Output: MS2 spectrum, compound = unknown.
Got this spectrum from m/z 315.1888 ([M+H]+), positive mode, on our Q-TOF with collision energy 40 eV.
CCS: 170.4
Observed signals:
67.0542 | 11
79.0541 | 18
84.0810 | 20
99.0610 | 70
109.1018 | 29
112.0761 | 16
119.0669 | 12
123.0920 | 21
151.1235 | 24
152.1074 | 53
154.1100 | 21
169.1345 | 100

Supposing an [M+H]+ ion, M works out to 315.1888 - 1.0073 = 314.1815 Da.
Within 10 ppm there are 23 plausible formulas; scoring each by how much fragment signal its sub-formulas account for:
C16H24F2N2O2 +3.0 ppm, 100%
C16H27FN2OS -4.1 ppm, 97%
C19H23FN2O +6.6 ppm, 97%
C19H23FN2O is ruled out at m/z 119.0669, a fragment that C16H24F2N2O2 explains as C6H9F2+.
Preferred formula C16H24F2N2O2 -- +3.0 ppm, RDBE 5, strongest fragment support.
Top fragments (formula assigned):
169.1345 C9H17N2O+, loss of C7H8F2O
154.1100 C8H14N2O+, loss of C8H11F2O
151.1235 C9H15N2+, loss of C7H10F2O2
123.0920 C7H11N2+, loss of C9H14F2O2
119.0669 C6H9F2+, loss of C10H16N2O2
109.1018 C8H13+, loss of C8H12F2N2O2
99.0610 C6H8F+, loss of C10H17FN2O2
79.0541 C6H7+, loss of C10H18F2N2O2
67.0542 C5H7+, loss of C11H18F2N2O2
Fragment-to-structure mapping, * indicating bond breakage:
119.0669 *C1CCCC(F)(F)C1
67.0542 *C(*)C(C)(C)C
These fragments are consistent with 3-[(2S,3R)-2-tert-butyloxolan-3-yl]-5-(3,3-difluorocyclohexyl)-1,2,4-oxadiazole, C16H24F2N2O2 (CC(C)(C)C1OCCC1c1noc(C2CCCC(F)(F)C2)n1).
